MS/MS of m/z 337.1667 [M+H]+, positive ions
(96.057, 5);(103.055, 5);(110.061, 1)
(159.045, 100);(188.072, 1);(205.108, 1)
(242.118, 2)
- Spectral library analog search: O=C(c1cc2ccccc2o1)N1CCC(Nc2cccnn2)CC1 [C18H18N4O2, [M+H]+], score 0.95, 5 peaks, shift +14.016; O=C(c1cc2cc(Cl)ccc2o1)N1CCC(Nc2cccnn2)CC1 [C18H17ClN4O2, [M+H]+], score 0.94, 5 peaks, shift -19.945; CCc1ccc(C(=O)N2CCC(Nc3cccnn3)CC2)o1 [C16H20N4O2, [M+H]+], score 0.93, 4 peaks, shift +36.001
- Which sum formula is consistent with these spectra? C19H20N4O2
- Inferred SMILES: Cc1cccc2cc(C(=O)N3CCC(Nc4cccnn4)CC3)oc12
- Which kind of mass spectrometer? Bruker timsTOF Pro 2
- Which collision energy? 40 eV
- CCS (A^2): 180.9
